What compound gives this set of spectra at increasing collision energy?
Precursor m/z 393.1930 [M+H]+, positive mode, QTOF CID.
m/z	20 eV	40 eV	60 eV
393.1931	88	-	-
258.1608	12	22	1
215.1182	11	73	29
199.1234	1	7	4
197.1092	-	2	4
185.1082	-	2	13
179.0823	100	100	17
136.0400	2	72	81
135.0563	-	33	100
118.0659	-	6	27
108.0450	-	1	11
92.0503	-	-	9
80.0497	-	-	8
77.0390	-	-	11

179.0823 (C9H11N2O2+) dominates at low energy and 135.0563 (C7H7N2O+) at high energy.
1. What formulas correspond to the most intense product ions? 258.1608 C15H20N3O+, 215.1182 C13H15N2O+, 185.1082 C12H13N2+, 179.0823 C9H11N2O2+, 136.0400 C7H6NO2+, 135.0563 C7H7N2O+, 108.0450 C6H6NO+, 77.0390 C6H5+
2. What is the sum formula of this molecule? C22H24N4O3
3. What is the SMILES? Cc1cc(=O)c(C(=O)N2CCOCC2c2c(C)nn(-c3ccccc3)c2C)c[nH]1
